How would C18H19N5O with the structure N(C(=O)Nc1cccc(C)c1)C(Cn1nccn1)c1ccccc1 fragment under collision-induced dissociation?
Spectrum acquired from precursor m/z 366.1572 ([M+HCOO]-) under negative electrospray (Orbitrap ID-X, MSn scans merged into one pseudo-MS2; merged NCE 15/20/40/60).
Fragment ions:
s (>30%):
44.9976, 106.0657 [C7H8N-], 118.0658 [C8H8N-]
m (5-30%):
68.0248 [C2H2N3-], 251.1175 [C16H15N2O-], 320.1498 [C18H18N5O-]
